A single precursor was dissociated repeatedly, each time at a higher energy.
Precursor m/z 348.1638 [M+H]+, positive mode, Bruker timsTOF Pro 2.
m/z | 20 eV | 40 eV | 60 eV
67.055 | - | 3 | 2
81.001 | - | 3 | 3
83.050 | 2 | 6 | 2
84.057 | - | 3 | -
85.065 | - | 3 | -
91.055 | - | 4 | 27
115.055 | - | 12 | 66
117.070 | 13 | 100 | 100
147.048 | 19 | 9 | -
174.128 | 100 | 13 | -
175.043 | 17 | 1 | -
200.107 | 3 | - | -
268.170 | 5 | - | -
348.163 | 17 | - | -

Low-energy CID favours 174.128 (C12H16N+), whereas high-energy CID favours 117.070 (C9H9+).
FRAGMENTS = 175.043 C7H11O3S+, 174.128 C12H16N+, 147.048 C6H11O2S+, 117.070 C9H9+, 115.055 C9H7+, 91.055 C7H7+
FORMULA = C19H25NO3S
SMILES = CS(=O)(=O)CC1(CC(=O)N(C2CC2)C2Cc3ccccc3C2)CC1
NAME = N-cyclopropyl-N-(2,3-dihydro-1H-inden-2-yl)-2-[1-(methanesulfonylmethyl)cyclopropyl]acetamide
